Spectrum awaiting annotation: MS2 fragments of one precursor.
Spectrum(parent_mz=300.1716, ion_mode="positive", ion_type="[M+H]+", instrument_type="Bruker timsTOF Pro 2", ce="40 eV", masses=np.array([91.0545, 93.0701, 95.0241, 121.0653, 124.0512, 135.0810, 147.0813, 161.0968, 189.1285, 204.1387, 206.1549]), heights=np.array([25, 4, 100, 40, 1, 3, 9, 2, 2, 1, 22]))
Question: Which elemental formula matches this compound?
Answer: C17H21N3O2
Question: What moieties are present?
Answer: amide; methoxy; benzene ring; piperidine; pyrazole
Question: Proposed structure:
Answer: COc1ccccc1CC1CCCN(C(=O)c2cc[nH]n2)C1
